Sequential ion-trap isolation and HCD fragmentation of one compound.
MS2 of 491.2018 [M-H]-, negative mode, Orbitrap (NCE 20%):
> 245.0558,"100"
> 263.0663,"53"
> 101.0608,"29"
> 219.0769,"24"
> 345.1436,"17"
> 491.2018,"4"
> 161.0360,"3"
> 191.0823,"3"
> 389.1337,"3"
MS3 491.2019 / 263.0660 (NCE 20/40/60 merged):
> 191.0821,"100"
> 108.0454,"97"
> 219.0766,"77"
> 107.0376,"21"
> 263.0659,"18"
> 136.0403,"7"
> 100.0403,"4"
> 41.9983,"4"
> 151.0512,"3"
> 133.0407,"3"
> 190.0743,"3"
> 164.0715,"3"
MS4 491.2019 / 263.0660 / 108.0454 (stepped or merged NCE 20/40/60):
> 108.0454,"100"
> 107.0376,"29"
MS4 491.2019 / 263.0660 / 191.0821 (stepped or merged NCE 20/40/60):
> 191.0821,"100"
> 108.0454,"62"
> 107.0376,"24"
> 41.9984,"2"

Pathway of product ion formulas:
C24H31N2O9-, minus C12H20O4 gives C12H11N2O5-, minus C6H5NO4 gives C6H6NO-
C24H31N2O9-, minus C12H20O4 gives C12H11N2O5-, minus C2O3 gives C10H11N2O2-
{"formula": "C24H32N2O9", "smiles": "O(C(=O)C(=CC)NC(=O)c1cccc(NC=O)c1O)C(C)C(OC(=O)C(C)CC)C(CC)C(=O)O"}
